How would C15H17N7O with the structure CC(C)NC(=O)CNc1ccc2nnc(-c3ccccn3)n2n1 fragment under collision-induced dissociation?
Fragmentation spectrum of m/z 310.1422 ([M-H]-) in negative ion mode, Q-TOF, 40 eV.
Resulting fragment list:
89.015:19 117.045:3 141.046:31 153.033:3 166.041:6 168.056:14 169.053:6 171.067:7 196.063:100[C10H6N5-] 198.079:7[C10H8N5-] 211.074:3[C10H7N6-]
Collision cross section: 178.2
